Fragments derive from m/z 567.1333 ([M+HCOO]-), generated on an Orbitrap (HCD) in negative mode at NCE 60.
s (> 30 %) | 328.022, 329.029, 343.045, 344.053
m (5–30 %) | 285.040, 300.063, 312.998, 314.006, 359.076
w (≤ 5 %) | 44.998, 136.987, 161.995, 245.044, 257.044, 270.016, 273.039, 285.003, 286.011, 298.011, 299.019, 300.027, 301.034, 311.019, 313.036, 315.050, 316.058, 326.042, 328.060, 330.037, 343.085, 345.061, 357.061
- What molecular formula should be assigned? C24H26O13
- Moieties: phenol; alcohol; methoxy; glycoside; benzene ring
- Annotated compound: Iridin
- Structural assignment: COc1cc(-c2coc3cc(OC4OC(CO)C(O)C(O)C4O)c(OC)c(O)c3c2=O)cc(O)c1OC
